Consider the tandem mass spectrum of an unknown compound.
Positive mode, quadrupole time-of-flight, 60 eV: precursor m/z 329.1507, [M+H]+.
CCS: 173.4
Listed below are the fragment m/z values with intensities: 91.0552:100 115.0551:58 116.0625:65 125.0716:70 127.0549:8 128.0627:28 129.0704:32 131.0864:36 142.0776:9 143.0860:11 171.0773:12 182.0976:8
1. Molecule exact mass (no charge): 328.1423
2. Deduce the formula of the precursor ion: C18H21N2O4+
3. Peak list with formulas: 125.0716 C6H9N2O+; 116.0625 C9H8+; 91.0552 C7H7+
4. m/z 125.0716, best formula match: C6H9N2O+
5. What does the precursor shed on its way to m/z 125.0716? C12H12O3
6. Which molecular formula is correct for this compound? C18H20N2O4
7. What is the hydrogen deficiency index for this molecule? 10
8. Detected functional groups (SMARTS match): ester; benzene ring; pyrimidine
9. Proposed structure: Cc1cccc(C2(C(=O)OCc3cc(=O)n(C)c(=O)n3C)CC2)c1
10. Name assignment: (1,3-dimethyl-2,6-dioxo-1,2,3,6-tetrahydropyrimidin-4-yl)methyl 1-(3-methylphenyl)cyclopropane-1-carboxylate
